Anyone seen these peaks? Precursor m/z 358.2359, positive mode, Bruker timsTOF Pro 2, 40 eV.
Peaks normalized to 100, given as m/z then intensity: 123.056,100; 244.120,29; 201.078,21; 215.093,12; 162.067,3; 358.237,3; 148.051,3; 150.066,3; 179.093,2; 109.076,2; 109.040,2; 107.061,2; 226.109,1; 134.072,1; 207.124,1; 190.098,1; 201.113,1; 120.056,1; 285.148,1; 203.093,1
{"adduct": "[M+H]+", "neutral_mass": "357.2277", "formula": "C18H27N7O", "rdbe": "9", "smiles": "CN(C)C1CCN(Cc2cn(C)nc2C(=O)N2CCc3[nH]ncc3C2)C1"}
